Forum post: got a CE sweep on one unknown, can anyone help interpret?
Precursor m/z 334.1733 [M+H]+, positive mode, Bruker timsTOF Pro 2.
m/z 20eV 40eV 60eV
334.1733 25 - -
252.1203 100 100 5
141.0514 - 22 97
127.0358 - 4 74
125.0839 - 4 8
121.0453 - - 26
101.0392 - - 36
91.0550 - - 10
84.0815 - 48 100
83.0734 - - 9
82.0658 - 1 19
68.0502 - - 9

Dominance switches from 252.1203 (C14H16F2NO+) to 84.0815 (C5H10N+) across the collision energy range.
Q: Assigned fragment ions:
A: 252.1203 C14H16F2NO+, 141.0514 C8H7F2+, 127.0358 C7H5F2+, 121.0453 C8H6F+, 84.0815 C5H10N+, 82.0658 C5H8N+
Q: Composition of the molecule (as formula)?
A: C18H21F2N3O
Q: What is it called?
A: 3-(2,3-difluorophenyl)-1-{2-[(2-methyl-1H-imidazol-1-yl)methyl]pyrrolidin-1-yl}propan-1-one
Q: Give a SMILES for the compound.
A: Cc1nccn1CC1CCCN1C(=O)CCc1cccc(F)c1F
